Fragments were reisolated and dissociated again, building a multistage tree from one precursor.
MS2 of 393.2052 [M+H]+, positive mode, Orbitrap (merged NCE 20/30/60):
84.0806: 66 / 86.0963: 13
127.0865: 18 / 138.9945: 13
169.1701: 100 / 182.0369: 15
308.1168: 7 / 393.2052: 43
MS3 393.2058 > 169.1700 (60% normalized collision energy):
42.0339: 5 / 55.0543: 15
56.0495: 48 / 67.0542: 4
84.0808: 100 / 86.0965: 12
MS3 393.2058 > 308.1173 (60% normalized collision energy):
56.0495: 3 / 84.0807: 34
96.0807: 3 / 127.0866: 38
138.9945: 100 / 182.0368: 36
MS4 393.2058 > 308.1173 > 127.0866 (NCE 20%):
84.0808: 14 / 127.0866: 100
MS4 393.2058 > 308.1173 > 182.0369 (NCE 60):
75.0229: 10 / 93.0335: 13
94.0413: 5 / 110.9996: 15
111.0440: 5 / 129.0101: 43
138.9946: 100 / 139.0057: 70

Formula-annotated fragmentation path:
C20H30ClN4O2+ -(C10H9ClN2O2)-> C10H21N2+
C20H30ClN4O2+ -(C5H11N)-> C15H19ClN3O2+ -(C9H8ClNO)-> C6H11N2O+
C20H30ClN4O2+ -(C5H11N)-> C15H19ClN3O2+ -(C6H10N2O)-> C9H9ClNO+
Q: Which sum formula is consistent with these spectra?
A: C20H29ClN4O2
Q: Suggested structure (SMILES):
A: O=C(NCCNC(=O)N1CCCC1CN1CCCCC1)c1ccccc1Cl
